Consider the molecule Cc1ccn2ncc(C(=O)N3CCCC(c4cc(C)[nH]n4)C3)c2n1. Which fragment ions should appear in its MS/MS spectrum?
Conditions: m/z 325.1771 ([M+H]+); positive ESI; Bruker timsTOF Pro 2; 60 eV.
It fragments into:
160.0512 ... 100 "C8H6N3O+" / 132.0565 ... 24 "C7H6N3+" / 105.0458 ... 23 "C6H5N2+" / 78.0350 ... 6 "C5H4N+"
CCS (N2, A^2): 178.0
